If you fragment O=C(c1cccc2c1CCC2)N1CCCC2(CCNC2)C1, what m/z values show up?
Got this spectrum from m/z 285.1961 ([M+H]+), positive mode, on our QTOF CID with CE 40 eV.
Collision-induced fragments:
145.0654 100
117.0702 26
108.0810 15
139.1237 9
285.1961 7
115.0546 7
96.0809 6
147.0807 5
80.0497 5
110.0965 4
91.0542 4
119.0856 3
82.0652 2
Collision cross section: 170.8
